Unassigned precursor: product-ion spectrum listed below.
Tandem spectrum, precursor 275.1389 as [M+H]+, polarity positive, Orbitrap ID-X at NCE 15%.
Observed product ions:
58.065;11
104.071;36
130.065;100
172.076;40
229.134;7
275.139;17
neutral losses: CH2O2 (formic acid (or H2O + CO)) to 229.134
formula: C15H18N2O3
groups: carboxylic acid, amide, benzene ring, indole
smiles: CCC(NC(=O)CCc1c[nH]c2ccccc12)C(=O)O
